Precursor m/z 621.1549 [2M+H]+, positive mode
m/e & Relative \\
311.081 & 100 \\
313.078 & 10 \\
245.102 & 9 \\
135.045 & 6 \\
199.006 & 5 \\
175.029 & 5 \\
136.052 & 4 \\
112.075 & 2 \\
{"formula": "C12H14N4O4S", "fragments": "311.081 C12H15N4O4S+, 175.029 C4H7N4O2S+", "smiles": "CCc1n[nH]c(NS(=O)(=O)c2ccc3c(c2)OCCO3)n1", "name": "N-(3-ethyl-1H-1,2,4-triazol-5-yl)-2,3-dihydro-1,4-benzodioxine-6-sulfonamide", "instrument": "Bruker timsTOF Pro 2", "collision_energy": "20/40/60 eV combined", "ccs": "236.4"}
